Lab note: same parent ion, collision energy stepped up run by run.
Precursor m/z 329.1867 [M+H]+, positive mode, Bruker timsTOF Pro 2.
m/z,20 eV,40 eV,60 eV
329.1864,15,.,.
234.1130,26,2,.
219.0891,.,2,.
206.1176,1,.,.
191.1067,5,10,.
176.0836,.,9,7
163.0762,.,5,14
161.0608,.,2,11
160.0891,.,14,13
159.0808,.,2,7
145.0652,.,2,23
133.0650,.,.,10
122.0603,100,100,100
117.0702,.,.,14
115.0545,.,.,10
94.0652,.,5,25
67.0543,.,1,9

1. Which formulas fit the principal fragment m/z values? 234.1130 C13H16NO3+; 191.1067 C12H15O2+; 163.0762 C10H11O2+; 161.0608 C10H9O2+; 160.0891 C11H12O+; 145.0652 C10H9O+; 133.0650 C9H9O+; 122.0603 C7H8NO+
2. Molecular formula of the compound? C19H24N2O3
3. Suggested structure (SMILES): COc1cc2c(cc1OC)CCN(C(=O)c1ccc(C)n1C)CC2
